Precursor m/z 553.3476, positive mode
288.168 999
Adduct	[2M+Na]+
Formula	C14H23N3O2
Fragments	288.168 C14H23N3NaO2+
Rdbe	5
Instrument	Bruker timsTOF Pro 2
Collision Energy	40 eV
Ccs	245.6
